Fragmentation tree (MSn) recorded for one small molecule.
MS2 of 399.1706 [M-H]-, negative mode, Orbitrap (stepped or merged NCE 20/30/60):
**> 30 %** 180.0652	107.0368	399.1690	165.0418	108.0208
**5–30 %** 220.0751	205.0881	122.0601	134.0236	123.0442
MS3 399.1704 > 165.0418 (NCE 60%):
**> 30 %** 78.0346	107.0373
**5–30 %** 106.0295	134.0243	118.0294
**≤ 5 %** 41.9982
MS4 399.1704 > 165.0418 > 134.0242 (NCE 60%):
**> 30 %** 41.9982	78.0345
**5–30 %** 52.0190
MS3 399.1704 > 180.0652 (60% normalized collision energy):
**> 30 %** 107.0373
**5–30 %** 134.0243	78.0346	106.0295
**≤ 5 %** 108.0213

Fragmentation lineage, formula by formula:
C25H23N2O3- -(C16H13N)-> C9H10NO3-
FORMULA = C25H24N2O3
SMILES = COc1ccc(OCC(=O)NCC(c2ccccc2)c2c[nH]c3ccccc23)cc1
